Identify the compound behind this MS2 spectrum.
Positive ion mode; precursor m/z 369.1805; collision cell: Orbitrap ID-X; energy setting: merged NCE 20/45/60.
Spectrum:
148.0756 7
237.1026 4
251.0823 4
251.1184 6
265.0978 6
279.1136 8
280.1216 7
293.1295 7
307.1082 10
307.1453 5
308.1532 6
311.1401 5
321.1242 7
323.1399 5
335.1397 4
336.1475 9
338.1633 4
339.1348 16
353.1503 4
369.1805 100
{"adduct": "[M+H]+", "neutral_mass": "368.1736", "precursor_ion": "C21H25N2O4+", "fragments": "339.1348 C19H19N2O4+, 336.1475 C20H20N2O3+, 307.1082 C18H15N2O3+, 293.1295 C18H17N2O2+, 279.1136 C17H15N2O2+", "formula": "C21H24N2O4", "rdbe": "11", "groups": "methoxy; benzene ring; pyrazole", "smiles": "CCOc1ccc(-c2cn(C)nc2-c2cc(OC)c(OC)c(OC)c2)cc1", "name": "Tubulin inhibitor 1"}
